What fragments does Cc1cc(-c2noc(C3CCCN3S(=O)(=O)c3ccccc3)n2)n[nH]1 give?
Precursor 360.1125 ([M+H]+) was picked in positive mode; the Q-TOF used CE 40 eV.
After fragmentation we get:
strong (>30%): 77.0385 141.0009 210.0589
weak (<5%): 142.9968 212.0575
Ion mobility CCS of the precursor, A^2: 180.4
